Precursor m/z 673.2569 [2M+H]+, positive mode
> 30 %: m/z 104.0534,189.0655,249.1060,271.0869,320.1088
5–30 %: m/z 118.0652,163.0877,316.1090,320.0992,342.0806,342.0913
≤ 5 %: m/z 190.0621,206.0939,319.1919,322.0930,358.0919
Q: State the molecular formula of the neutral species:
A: C15H20N4O3S
Q: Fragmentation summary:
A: 249.1060 C13H17N2OS+, 206.0939 C10H12N3O2+, 190.0621 C9H8N3O2+, 163.0877 C9H11N2O+, 118.0652 C8H8N+, 104.0534 C4H10NS+
Q: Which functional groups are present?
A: amide, imide, aniline nitrogen, urea, thioether, benzene ring
Q: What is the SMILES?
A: N1(C(=O)Cc2ccc(NCC(=O)NC(N)=O)cc2)CCSCC1
Q: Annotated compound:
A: [2-({4-[2-oxo-2-(thiomorpholin-4-yl)ethyl]phenyl}amino)acetyl]urea
Q: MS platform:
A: Bruker timsTOF Pro 2
Q: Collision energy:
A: 60 eV
Q: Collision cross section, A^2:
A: 251.1
